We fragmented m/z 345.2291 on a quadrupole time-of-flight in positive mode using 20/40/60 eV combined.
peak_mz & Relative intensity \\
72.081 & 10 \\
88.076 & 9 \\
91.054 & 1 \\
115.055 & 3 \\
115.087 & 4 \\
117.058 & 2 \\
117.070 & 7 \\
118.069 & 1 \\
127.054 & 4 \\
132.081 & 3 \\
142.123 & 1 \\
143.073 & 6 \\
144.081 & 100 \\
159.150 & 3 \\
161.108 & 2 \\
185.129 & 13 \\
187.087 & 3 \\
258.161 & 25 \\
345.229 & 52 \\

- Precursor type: [M+H]+
- Any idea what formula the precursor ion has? C19H29N4O2+
- Major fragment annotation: 258.161 C15H20N3O+; 185.129 C9H17N2O2+; 144.081 C10H10N+
- Formula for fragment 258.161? C15H20N3O+
- Proposed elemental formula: C19H28N4O2
- What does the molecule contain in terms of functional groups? tertiary amine; urea; benzene ring; indole; morpholine
- SMILES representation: CC(C)(CNC(=O)NCCc1c[nH]c2ccccc12)N1CCOCC1
